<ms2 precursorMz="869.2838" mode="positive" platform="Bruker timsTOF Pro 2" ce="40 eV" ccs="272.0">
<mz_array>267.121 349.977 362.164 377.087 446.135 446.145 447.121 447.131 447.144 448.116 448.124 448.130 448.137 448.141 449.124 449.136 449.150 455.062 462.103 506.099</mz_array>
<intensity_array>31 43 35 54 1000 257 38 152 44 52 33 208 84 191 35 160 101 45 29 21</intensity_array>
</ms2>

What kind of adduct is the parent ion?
[2M+Na]+
What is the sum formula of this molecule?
C22H22ClN5O2
Functional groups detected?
amide, lactam, benzene ring, pyridine, piperidine, aryl chloride
Annotated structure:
C1CCN(C(=O)C2CC(=O)N(c3cccc(Cl)c3)C2)CC1c1nnc2ccccn12
